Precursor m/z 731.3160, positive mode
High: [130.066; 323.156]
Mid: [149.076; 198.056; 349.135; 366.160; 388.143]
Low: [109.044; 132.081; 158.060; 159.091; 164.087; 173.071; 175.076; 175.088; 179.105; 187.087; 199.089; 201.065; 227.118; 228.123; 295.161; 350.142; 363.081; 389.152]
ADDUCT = [2M+H]+
FORMULA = C21H20FN3O2
SMILES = NC(=O)c1cn(CC(=O)N2CCCC2c2ccc(F)cc2)c2ccccc12
NAME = 1-{2-[2-(4-fluorophenyl)pyrrolidin-1-yl]-2-oxoethyl}-1H-indole-3-carboxamide
INSTRUMENT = Bruker timsTOF Pro 2
COLLISION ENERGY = 60 eV
CCS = 263.5
